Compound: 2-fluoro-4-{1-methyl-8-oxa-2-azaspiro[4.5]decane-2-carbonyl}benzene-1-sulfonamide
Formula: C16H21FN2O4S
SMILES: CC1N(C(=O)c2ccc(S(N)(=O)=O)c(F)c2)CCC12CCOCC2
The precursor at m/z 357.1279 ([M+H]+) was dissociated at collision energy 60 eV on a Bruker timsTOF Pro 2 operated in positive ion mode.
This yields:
201.998, 100 = C7H5FNO3S+
139.019, 95
138.035, 46 = C7H5FNO+
93.014, 42 = C6H2F+
111.024, 37
156.976, 30 = C6H2FO2S+
77.039, 30
91.055, 18 = C7H7+
110.041, 16 = C6H5FN+
83.030, 13
93.070, 12 = C7H9+
79.055, 10 = C6H7+
67.055, 9 = C5H7+
152.052, 8 = C8H7FNO+
81.071, 7 = C6H9+
134.041, 6 = C8H5FN+
